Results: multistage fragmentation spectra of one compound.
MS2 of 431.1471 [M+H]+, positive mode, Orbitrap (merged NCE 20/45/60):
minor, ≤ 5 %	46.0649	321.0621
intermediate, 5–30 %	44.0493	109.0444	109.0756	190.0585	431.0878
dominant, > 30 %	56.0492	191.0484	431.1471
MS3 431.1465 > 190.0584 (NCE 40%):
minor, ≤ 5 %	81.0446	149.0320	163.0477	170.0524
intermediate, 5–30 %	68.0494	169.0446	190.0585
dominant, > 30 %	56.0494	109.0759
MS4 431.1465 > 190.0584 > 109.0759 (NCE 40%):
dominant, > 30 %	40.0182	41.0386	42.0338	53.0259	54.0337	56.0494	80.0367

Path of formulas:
C17H22F3N6O2S+ -(C10H15N3O2S)-> C7H7F3N3+
1. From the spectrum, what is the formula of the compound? C17H21F3N6O2S
2. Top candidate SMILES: CCn1cc(S(=O)(=O)N2CC3CN(c4nccc(C(F)(F)F)n4)CC3C2)nc1C
